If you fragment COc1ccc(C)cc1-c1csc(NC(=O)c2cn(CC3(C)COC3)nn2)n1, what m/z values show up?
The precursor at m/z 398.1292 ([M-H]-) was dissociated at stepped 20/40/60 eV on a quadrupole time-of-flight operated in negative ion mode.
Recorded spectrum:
m=172.0225 h=4 (C10H6NS-) | m=187.0338 h=43 (C10H7N2S-) | m=218.0520 h=5 (C9H8N5S-)
m=219.0604 h=100 (C11H11N2OS-) | m=243.0597 h=17 | m=312.1176 h=7
m=370.1232 h=6 | m=398.1288 h=7 (C19H20N5O3S-)
Collision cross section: 211.7
